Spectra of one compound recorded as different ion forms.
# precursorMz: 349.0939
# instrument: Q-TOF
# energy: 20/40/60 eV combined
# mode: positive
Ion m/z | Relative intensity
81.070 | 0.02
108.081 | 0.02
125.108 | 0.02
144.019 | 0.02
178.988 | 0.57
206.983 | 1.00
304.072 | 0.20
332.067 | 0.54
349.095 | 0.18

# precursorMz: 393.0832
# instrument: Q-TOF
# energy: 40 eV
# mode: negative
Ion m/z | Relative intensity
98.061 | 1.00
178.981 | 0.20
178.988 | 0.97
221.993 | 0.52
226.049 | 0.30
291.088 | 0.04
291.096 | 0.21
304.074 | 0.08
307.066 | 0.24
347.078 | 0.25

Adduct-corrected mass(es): 348.0866 from 349.0939 as [M+H]+; 348.0850 from 393.0832 as [M+HCOO]-.
Question: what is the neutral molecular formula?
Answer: C15H16ClF3N2O2
Question: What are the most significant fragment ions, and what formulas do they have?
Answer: from the [M+HCOO]- precursor, 347.078 C15H15ClF3N2O2-, 226.049 C11H7F3NO-, 221.993 C8H4ClF3NO-, 178.988 C7H3ClF3-, 98.061 C5H8NO-
Question: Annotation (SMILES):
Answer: CC1CCC(C(N)=O)CN1C(=O)c1cc(Cl)cc(C(F)(F)F)c1
